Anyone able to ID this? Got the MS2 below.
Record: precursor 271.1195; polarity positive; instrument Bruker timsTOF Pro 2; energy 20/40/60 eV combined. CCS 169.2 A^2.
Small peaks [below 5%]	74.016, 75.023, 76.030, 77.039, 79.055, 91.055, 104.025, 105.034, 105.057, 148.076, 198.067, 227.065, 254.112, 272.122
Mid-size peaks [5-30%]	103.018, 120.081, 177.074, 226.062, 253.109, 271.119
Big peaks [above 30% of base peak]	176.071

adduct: [M+H]+
neutral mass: 270.1117
fragments: 253.109 C14H13N4O+, 226.062 C12H8N3O2+, 176.071 C10H10NO2+, 120.081 C8H10N+, 105.034 C7H5O+, 103.018 C7H3O+, 91.055 C7H7+, 75.023 C6H3+
neutral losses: H2O (water) to 253.109, C2H7N (dimethylamine or ethylamine) to 226.062
diagnostic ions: 105.034 = benzoyl, 77.039 = phenyl
formula: C14H14N4O2
groups: amide; benzene ring
smiles: CN(C)C(=O)c1ccc(C(=O)Nc2cnccn2)cc1
